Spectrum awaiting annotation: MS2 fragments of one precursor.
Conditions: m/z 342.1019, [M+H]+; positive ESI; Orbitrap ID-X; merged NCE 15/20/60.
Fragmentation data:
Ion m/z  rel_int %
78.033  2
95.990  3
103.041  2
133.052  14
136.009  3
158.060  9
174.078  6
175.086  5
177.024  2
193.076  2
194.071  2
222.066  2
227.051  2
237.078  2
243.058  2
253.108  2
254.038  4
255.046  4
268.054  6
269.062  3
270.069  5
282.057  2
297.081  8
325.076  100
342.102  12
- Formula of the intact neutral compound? C16H15N5O2S
- In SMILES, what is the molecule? COc1ccc(-c2ccnn2-c2ccc(SCC(N)=O)nn2)cc1
